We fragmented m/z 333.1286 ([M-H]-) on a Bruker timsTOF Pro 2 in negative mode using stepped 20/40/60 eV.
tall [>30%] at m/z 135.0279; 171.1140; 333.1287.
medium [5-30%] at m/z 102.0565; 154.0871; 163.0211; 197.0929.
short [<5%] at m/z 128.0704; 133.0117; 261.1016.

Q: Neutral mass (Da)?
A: 334.1351
Q: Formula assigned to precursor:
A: C17H21N2O3S-
Q: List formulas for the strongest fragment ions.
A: 171.1140 C8H15N2O2-, 135.0279 C8H7S-, 102.0565 C4H8NO2-
Q: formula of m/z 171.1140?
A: C8H15N2O2-
Q: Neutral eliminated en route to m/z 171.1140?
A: C9H6OS
Q: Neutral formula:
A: C17H22N2O3S
Q: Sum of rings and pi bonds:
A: 8
Q: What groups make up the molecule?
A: carboxylic acid, amide, tertiary amine, thioether, benzene ring
Q: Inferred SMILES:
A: CCN(CC(=O)O)C1CC(NC(=O)C2CSc3ccccc32)C1
